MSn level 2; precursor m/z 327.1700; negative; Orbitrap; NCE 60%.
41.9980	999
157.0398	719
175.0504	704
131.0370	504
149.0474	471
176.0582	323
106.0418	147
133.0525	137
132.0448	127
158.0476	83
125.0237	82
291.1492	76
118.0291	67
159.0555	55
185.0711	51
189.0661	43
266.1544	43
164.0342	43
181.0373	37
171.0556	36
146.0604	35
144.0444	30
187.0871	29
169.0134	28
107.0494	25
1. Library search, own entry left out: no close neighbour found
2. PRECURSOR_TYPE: [M-H]-
3. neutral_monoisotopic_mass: 328.1787
4. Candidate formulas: C15H28F3O2P (-1.9 ppm), C17H26F2N2S (-3.7 ppm), C19H24N2O3 (-4.3 ppm); 18 CHNOPSFCl formulas within 5 ppm
5. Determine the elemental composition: C19H24N2O3
6. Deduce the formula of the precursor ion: C19H23N2O3-
7. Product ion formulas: 176.0582 C9H8N2O2-; 175.0504 C9H7N2O2-; 157.0398 C9H5N2O-; 149.0474 C8H7NO2-; 133.0525 C8H7NO-; 131.0370 C8H5NO-; 106.0418 C7H6O-; 41.9980 CNO-
8. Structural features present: amide, phenol, alcohol, secondary amine, benzene ring
9. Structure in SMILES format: CC(CCc1ccccc1)NCC(O)c1ccc(O)c(C(N)=O)c1
10. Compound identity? labetalol
